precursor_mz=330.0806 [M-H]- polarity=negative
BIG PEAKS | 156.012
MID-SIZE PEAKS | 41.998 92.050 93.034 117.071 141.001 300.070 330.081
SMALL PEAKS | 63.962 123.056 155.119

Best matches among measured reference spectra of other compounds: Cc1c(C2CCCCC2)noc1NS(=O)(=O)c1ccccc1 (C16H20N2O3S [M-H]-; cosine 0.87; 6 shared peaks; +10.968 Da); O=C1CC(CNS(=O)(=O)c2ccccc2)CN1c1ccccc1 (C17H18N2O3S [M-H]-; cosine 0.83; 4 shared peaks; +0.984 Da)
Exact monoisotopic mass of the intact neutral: 331.0878
Candidate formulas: C17H17NO4S (+0.1 ppm), C10H17N7O2S2 (-1.9 ppm), C9H21N3O6S2 (+2.1 ppm), C10H14FN7O3S (+4.8 ppm); 34 CHNOPSFCl formulas within 5 ppm
MolecularFormula: C17H17NO4S
Identify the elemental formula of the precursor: C17H16NO4S-
Putative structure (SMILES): O=C(CC1OCCc2ccccc21)NS(=O)(=O)c1ccccc1
MS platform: Orbitrap ID-X
CE: NCE 45
